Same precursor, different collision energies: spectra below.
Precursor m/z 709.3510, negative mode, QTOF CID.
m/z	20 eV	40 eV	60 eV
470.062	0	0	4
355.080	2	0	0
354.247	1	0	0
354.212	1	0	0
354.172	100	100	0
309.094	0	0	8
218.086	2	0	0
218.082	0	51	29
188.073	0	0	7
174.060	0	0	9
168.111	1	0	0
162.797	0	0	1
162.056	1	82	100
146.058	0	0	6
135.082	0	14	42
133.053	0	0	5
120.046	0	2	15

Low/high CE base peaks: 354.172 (C21H24NO4-) / 162.056 (C9H8NO2-).
- What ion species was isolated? [2M-H]-
- Assign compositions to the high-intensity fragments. 354.172 C21H24NO4-, 218.082 C12H12NO3-, 162.056 C9H8NO2-, 135.082 C9H11O-, 120.046 C7H6NO-
- Assigned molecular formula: C21H25NO4
- Structure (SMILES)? Cc1ccc(C)c(OCC(O)COc2ccc3c(c2)NC(=O)CC3)c1C
